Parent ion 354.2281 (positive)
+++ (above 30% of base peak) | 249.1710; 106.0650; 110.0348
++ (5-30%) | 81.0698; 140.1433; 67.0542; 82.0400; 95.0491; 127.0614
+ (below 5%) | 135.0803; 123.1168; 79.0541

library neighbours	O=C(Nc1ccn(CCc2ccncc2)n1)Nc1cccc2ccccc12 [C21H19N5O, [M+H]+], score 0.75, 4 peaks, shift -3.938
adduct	[M+H]+
neutral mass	353.2216
formula	C20H27N5O
precursor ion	C20H28N5O+
rdbe	10
smiles	C1CN(C(=O)Nc2ccn(CCc3ccncc3)n2)CC2(CCC2)C1C
instrument	Orbitrap ID-X, MSn scans merged into one pseudo-MS2
collision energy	NCE 15/20/40/60 merged
